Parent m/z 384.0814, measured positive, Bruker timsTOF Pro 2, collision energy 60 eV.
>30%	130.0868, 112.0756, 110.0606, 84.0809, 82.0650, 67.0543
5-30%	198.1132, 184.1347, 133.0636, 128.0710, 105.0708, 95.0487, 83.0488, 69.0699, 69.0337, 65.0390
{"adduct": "[M+H]+", "formula": "C17H22BrNO4", "fragments": "130.0868 C6H12NO2+; 128.0710 C6H10NO2+; 112.0756 C6H10NO+; 110.0606 C6H8NO+; 84.0809 C5H10N+; 82.0650 C5H8N+; 67.0543 C5H7+; 65.0390 C5H5+", "diagnostic_ions": "84.0809 = tetrahydropyridinium (piperidine type)", "smiles": "CC(C)C(Oc1ccccc1Br)C(=O)N1CCC(C(=O)O)CC1"}
